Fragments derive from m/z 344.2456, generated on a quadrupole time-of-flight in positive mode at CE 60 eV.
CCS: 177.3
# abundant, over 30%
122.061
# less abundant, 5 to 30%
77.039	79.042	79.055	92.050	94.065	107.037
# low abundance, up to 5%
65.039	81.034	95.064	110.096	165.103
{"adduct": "[M+H]+", "formula": "C19H29N5O", "smiles": "COc1cccc(CN(C)CC2CCCN(C)C2c2ccnn2C)n1"}
